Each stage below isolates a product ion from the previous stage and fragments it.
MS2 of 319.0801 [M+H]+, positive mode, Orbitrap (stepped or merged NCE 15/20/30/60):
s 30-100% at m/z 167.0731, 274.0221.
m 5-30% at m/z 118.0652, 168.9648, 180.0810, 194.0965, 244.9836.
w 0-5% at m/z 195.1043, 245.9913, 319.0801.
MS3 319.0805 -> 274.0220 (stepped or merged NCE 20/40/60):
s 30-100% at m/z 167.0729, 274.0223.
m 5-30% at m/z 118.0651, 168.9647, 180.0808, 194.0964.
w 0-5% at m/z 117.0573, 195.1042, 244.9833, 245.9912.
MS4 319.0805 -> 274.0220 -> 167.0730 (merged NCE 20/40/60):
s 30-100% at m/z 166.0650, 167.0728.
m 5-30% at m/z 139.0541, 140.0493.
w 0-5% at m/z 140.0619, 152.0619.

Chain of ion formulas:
C16H20BrN2+ -(C2H7N)-> C14H13BrN+ -(C2H4Br)-> C12H9N+
{"formula": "C16H19BrN2", "smiles": "CN(C)CCC(c1ccc(Br)cc1)c1ccccn1", "name": "Brompheniramine"}
